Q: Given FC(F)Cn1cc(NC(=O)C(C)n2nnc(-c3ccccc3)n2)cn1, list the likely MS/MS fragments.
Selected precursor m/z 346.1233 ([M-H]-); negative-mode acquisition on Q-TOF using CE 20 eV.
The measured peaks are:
HIGH at m/z 145.052 [C7H5N4-]	346.123 [C15H14F2N7O-].
MID at m/z 108.020 [C4H2N3O-]	117.046	152.026 [C6H3FN3O-]	172.033 [C6H4F2N3O-]	318.117.
LOW at m/z 173.083 [C9H9N4-]	194.049	214.055	215.075.
Ion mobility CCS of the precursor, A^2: 187.1
